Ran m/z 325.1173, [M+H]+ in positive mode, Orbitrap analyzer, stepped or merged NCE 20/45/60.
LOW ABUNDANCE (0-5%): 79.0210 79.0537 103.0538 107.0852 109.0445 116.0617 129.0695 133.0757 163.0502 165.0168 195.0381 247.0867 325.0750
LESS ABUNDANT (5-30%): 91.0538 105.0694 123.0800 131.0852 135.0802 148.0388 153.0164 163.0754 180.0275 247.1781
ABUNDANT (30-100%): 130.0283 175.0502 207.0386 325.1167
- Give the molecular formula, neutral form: C18H16N2O4
- Putative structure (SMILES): Cc1cc(C)cc(OCC(=O)NN2C(=O)c3ccccc3C2=O)c1
- Name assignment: 2-(3,5-dimethylphenoxy)-N-(1,3-dioxo-1,3-dihydro-2H-isoindol-2-yl)acetamide
